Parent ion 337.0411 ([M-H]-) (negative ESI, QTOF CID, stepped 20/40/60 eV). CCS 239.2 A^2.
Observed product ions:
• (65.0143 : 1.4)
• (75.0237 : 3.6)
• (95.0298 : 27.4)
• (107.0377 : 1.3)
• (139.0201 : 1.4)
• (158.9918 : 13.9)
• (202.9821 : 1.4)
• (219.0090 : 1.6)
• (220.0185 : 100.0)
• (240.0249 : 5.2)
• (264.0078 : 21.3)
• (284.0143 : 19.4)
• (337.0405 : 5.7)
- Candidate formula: C13H11FN4O4S
- Determine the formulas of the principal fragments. 264.0078 C10H6N3O4S-, 220.0185 C9H6N3O2S-, 95.0298 C6H4F-
- Functional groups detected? carboxylic acid, nitrile, sulfonamide, benzene ring, pyrazole, aryl fluoride
- Structure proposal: C(=O)(O)c1ccc(S(=O)(=O)Nc2ccn(CCC#N)n2)c(F)c1
